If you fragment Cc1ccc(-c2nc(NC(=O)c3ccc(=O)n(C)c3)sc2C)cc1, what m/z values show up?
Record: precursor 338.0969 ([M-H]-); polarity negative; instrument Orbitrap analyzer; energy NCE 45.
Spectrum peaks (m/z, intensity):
Product m/z	abundance
176.045	1.00
41.998	0.16
280.108	0.10
133.040	0.03
338.095	0.02
